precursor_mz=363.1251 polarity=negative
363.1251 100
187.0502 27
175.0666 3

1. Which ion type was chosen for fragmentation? [M-H]-
2. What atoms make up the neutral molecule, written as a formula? C20H17FN4O2
3. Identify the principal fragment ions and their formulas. 187.0502 C10H7N2O2-
4. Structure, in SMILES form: Cn1nc(-c2ccc(F)cc2)cc1C(=O)Nc1ccc2c(c1)C(=O)NCC2
5. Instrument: Orbitrap ID-X
6. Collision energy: 20% (normalized)
